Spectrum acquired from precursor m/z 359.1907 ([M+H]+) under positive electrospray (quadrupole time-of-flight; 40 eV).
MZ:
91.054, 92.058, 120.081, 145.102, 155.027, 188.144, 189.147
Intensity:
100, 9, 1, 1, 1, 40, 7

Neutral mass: 358.1827. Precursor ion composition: C19H27N4OS+. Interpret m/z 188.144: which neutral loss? C6H9N3OS. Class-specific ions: 91.054 = benzyl/tropylium. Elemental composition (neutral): C19H26N4OS. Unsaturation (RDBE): 9. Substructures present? amide, primary amine, tertiary amine, benzene ring, piperidine, thiazole. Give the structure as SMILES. CC1CC(N(C)C(=O)c2csc(CN)n2)CCN1Cc1ccccc1.
